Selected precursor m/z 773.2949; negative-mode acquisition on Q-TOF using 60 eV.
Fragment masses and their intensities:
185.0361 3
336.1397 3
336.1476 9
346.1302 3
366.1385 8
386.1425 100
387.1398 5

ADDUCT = [2M-H]-
NEUTRAL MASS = 387.1507
FORMULA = C19H19F2N5O2
SMILES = O=C(c1c[nH]nc1-c1cccc(OC(F)F)c1)N1CCC(c2ccn[nH]2)CC1
